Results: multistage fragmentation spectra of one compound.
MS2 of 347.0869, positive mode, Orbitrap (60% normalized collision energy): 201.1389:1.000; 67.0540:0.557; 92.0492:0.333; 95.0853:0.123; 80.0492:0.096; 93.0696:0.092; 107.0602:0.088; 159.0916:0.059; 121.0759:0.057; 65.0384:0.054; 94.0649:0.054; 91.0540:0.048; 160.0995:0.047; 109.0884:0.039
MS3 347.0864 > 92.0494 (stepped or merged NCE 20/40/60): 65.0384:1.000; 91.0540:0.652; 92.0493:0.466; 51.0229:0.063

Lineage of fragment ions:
C16H20BrN4+ -(C10H14BrN3)-> C6H6N+
Adduct: [M+H]+
Formula: C16H19BrN4
Smiles: Brc1cnn(C2CC3CCC(C2)N3Cc2ccncc2)c1
